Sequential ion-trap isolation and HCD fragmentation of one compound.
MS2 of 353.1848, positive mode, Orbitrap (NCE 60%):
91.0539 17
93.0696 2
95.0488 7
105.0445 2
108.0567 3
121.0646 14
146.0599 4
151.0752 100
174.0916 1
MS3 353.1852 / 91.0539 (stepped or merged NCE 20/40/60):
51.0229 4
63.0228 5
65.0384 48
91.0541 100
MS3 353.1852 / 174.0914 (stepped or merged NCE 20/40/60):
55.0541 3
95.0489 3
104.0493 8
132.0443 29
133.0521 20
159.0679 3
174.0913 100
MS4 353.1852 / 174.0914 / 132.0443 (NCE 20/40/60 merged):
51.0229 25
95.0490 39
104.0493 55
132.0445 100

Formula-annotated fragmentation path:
C21H25N2O3+, minus C14H18N2O3 gives C7H7+
C21H25N2O3+, minus C10H13NO2 gives C11H12NO+, minus C3H6 gives C8H6NO+
adduct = [M+H]+
formula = C21H24N2O3
smiles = COc1cc(CN2CCCC(c3nc4ccccc4o3)C2)cc(OC)c1
